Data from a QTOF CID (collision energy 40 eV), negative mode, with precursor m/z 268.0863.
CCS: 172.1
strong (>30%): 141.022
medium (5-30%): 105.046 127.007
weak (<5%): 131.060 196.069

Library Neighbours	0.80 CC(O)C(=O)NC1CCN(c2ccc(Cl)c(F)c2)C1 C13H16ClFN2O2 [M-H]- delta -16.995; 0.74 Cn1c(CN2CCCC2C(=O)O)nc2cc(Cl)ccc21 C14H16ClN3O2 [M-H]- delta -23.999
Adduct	[M-H]-
Candidate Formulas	C12H16ClN3O2 (+1.8 ppm), C10H15N5O2S (-4.0 ppm), C8H9F2N9 (-4.9 ppm), C11H21Cl2NO2 (-5.0 ppm), C18H11N3 (-6.4 ppm); 19 CHNOPSFCl formulas within 10 ppm
Formula	C12H16ClN3O2
Precursor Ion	C12H15ClN3O2-
Rdbe	6
Smiles	O=C(O)CCN1CCN(c2ccc(Cl)cn2)CC1
Name	3-[4-(5-chloropyridin-2-yl)piperazin-1-yl]propanoic acid
